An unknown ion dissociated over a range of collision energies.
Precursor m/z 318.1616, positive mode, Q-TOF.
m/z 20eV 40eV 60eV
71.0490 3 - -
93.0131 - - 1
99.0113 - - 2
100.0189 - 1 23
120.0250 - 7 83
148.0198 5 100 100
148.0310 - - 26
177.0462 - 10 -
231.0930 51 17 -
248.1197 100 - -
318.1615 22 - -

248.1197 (C13H15FN3O+) is most intense at low collision energy but is overtaken by 148.0198 (C8H3FNO+) at high collision energy.
Adduct: [M+H]+
Fragments: 248.1197 C13H15FN3O+; 231.0930 C13H12FN2O+; 177.0462 C9H6FN2O+; 148.0198 C8H3FNO+; 120.0250 C7H3FN+
Formula: C17H20FN3O2
Smiles: CC(C)C(=O)NC1CCN(C(=O)c2ccc(F)c(C#N)c2)CC1
